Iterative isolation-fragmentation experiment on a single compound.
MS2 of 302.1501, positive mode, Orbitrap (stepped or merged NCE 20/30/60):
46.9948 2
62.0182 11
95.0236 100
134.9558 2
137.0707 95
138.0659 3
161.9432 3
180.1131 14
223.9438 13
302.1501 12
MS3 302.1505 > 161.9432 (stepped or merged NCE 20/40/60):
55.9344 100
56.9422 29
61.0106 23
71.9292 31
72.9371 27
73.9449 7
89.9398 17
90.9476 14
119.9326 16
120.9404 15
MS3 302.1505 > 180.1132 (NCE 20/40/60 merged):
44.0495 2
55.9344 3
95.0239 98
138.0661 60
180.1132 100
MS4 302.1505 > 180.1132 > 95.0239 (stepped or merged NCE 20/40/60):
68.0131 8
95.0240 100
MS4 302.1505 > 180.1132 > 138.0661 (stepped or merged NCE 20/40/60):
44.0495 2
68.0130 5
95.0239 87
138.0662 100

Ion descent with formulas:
C16H20N3O3+ -(C7H6O2)-> C9H14N3O+ -(C5H11N)-> C4H3N2O+
C16H20N3O3+ -(C7H6O2)-> C9H14N3O+ -(C3H6)-> C6H8N3O+
Adduct	[M+H]+
Formula	C16H19N3O3
Name	4-[1-(propan-2-yl)-1H-pyrazole-4-carbonyl]-2,3,4,5-tetrahydro-1,4-benzoxazepin-8-ol
Smiles	CC(C)n1cc(C(=O)N2CCOc3cc(O)ccc3C2)cn1
